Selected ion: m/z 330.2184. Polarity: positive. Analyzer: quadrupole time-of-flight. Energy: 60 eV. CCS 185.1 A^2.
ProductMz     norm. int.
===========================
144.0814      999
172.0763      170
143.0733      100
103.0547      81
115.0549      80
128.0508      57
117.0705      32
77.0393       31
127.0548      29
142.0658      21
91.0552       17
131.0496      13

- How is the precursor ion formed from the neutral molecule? [M+H]+
- Write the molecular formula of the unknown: C19H27N3O2
- Structural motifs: amide, tertiary amine, benzene ring, pyridine
- Output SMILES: CC(C(=O)NC(C)(C)C)N(C)Cc1cc2ccccc2n(C)c1=O
